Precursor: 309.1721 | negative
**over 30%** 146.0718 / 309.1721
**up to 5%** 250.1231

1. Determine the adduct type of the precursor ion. [M-H]-
2. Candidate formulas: C18H22N4O (0.0 ppm), C14H27FO6 (+0.7 ppm), C10H26N6O3S (+2.1 ppm); 10 CHNOPSFCl formulas within 5 ppm
3. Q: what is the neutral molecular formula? C18H22N4O
4. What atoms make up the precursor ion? C18H21N4O-
5. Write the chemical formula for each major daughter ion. 146.0718 C8H8N3-
6. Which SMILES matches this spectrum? CC(C)CC(C(=O)NCc1nc2ccccc2[nH]1)n1cccc1
7. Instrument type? Orbitrap ID-X
8. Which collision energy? NCE 20%
